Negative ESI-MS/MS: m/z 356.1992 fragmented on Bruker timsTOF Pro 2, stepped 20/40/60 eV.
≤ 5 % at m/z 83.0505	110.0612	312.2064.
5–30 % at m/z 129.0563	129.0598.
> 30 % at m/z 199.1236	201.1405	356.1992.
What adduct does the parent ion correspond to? [M-H]-
Predicted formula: C20H27N3O3
Groups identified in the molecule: carboxylic acid; amide; secondary amine; tertiary amine; benzene ring; piperidine; pyrrolidine
What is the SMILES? O=C(O)C1CCC(C(=O)N2CCc3c(CN4CCCC4)cccc32)CN1
